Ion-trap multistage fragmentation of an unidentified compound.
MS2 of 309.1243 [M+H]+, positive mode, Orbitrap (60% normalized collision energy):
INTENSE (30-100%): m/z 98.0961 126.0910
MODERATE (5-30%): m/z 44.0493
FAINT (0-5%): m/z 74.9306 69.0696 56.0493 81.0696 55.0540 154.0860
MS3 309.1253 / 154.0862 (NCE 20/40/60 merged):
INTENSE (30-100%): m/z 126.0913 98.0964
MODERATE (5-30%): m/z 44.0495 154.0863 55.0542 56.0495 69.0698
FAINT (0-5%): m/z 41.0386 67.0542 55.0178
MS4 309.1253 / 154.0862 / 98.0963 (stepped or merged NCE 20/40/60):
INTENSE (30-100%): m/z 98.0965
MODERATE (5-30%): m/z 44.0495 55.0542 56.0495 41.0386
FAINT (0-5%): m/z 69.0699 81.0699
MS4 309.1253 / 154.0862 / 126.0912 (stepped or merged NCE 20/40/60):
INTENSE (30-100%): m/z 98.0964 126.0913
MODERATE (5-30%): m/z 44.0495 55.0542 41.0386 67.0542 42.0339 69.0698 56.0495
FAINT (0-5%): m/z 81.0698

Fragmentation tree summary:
C15H18FN2O4+, minus C7H6FNO2 gives C8H12NO2+, minus C2O2 gives C6H12N+
C15H18FN2O4+, minus C7H6FNO2 gives C8H12NO2+, minus CO gives C7H12NO+
FORMULA	C15H17FN2O4
SMILES	O=C(CN1CCCCCC1=O)Nc1ccc(F)c(C(=O)O)c1
